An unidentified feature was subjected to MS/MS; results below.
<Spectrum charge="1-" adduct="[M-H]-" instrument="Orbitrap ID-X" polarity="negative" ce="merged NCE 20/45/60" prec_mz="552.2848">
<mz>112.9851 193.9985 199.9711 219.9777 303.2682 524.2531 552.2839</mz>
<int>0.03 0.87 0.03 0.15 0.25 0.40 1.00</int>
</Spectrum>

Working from [M-H]-: M = 552.2848 + 1.0073 = 553.2921 Da.
formula_candidates=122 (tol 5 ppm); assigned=C31H43ClF3NO2; error=-2.5 ppm; rdbe=9
Product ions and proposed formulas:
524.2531 C29H38ClF3NO2-, loss of ethylene (C2H4)
303.2682 C21H35O-, loss of C10H7ClF3NO
219.9777 C8H2ClF3NO-, loss of C23H40O
199.9711 C8HClF2NO-, loss of C23H41FO
193.9985 C7H4ClF3N-, loss of C24H38O2
Annotated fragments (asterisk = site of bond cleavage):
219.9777 *C(=O)Nc1ccc(Cl)c(C(F)(F)F)c1
193.9985 *Nc1ccc(Cl)c(C(F)(F)F)c1
Annotated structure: CTPB (C31H43ClF3NO2), CCCCCCCCCCCCCCCc1cccc(OCC)c1C(=O)Nc1ccc(Cl)c(C(F)(F)F)c1
Class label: Anilides
